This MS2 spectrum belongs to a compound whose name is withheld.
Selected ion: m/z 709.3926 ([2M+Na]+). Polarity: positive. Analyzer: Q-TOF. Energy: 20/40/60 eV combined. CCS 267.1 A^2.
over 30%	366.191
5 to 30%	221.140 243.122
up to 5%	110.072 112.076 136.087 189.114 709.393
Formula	C18H25N5O2
Smiles	C1CCCc2onc(CN3CC(OC)CC3c3nnc4n3CCC4)c21
